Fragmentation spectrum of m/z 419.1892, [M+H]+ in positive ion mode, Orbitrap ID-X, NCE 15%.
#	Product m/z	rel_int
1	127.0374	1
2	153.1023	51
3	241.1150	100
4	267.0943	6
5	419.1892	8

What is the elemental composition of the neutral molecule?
C21H24F2N4O3
Structure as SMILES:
O=C(NCc1noc2c1CCCC2)NC1CCCN(Cc2ccc(F)cc2F)C1=O
